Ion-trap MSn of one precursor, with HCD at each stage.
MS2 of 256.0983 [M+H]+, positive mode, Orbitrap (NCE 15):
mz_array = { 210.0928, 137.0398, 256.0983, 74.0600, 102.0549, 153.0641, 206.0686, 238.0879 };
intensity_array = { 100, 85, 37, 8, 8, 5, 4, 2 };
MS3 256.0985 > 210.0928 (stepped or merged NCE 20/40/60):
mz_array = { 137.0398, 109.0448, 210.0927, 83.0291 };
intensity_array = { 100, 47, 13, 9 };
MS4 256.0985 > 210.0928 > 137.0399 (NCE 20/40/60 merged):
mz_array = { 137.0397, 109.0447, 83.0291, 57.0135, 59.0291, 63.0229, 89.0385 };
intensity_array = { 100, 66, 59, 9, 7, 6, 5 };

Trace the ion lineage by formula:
C12H15FNO4+ -(CH2O2)-> C11H13FNO2+ -(C3H7NO)-> C8H6FO+
What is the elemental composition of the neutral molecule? C12H14FNO4
Proposed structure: Cc1ccc(F)c(C(=O)NCC(C)(O)C(=O)O)c1
